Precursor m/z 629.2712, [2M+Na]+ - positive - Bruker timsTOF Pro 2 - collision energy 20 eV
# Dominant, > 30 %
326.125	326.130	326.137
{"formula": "C16H21N3OS", "rdbe": "8"}
